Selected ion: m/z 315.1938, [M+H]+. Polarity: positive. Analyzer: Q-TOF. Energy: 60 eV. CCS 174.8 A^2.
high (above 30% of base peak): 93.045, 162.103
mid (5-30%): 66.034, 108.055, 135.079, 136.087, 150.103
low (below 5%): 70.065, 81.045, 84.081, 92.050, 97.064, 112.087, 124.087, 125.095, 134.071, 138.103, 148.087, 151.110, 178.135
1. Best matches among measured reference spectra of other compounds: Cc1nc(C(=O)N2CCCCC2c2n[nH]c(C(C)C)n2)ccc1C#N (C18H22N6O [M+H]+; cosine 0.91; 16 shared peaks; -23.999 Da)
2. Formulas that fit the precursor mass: C13H23FN6O2 (-0.4 ppm), C16H22N6O (+3.2 ppm), C10H24F2N6O3 (-4.0 ppm), C17H27FO4 (-9.0 ppm); 22 CHNOPSFCl formulas within 10 ppm
3. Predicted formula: C16H22N6O
4. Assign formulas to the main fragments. 162.103 C9H12N3+; 93.045 C5H5N2+; 66.034 C4H4N+
5. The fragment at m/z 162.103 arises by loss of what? C7H11N3O
6. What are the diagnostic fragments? 84.081 = tetrahydropyridinium (piperidine type)
7. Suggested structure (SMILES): Cc1nccnc1C(=O)N1CCCCC1c1n[nH]c(C(C)C)n1
